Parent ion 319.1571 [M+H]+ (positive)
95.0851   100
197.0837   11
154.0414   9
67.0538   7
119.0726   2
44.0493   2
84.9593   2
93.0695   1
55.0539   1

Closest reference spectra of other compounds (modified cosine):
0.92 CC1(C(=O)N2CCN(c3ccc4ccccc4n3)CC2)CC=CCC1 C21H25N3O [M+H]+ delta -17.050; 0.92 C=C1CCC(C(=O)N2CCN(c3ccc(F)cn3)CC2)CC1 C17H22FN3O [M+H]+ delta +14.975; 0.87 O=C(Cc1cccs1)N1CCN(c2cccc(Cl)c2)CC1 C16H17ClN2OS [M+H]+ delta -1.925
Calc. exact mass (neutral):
318.1499
Formula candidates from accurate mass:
C18H23ClN2O (-0.2 ppm), C8H21ClF2N8O (+1.0 ppm), C13H20F2N4O3 (-1.6 ppm), C8H23FN6O4S (+4.0 ppm); 16 CHNOPSFCl formulas within 5 ppm
Which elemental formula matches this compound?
C18H23ClN2O
What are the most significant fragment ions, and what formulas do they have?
197.0837 C10H14ClN2+; 154.0414 C8H9ClN+; 95.0851 C7H11+
Deduced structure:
c1(N2CCN(C(=O)C3CC4CCC3C4)CC2)cccc(Cl)c1
Instrument:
Orbitrap ID-X
CE:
NCE 60%
